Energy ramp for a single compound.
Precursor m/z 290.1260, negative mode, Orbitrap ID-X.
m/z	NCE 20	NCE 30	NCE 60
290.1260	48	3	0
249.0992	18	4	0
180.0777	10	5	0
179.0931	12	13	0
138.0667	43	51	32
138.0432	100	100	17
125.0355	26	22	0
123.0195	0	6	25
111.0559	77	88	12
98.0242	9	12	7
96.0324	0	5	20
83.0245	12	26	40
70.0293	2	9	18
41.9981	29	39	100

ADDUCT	[M-H]-
FORMULA	C13H17N5O3
SMILES	n12c(nn(CC(=O)Nc3c(C)noc3C)c1=O)CCCC2
